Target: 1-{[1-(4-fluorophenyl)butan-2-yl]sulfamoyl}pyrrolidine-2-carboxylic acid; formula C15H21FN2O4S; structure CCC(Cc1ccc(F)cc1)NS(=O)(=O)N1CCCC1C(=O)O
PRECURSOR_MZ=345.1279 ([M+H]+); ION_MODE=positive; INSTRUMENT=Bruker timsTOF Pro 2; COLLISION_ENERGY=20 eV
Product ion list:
[
> 70.066=50 C4H8N+
> 109.045=1000 C7H6F+
> 149.039=860
> 150.022=107 C4H8NO3S+
> 151.092=208 C10H12F+
> 167.049=25
> 178.017=41 C5H8NO4S+
> 195.043=381 C5H11N2O4S+
]
